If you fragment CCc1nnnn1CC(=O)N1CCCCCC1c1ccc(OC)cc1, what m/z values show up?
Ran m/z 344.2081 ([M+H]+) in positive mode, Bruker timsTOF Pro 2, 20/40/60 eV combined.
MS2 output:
#,mass/charge,INTENSITY,ion
1,77.039,0.08,C6H5+
2,91.054,0.12,C7H7+
3,98.097,0.45,C6H12N+
4,112.087,0.07,
5,121.065,1.00,C8H9O+
6,126.067,0.16,
7,128.082,0.06,
8,147.081,0.10,C10H11O+
9,159.081,0.08,C11H11O+
10,188.119,0.06,
11,189.125,0.08,
12,204.139,0.16,C13H18NO+
13,246.149,0.40,C15H20NO2+
14,288.207,0.12,
15,316.202,0.37,
16,344.208,0.13,C18H26N5O2+
Collision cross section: 190.2
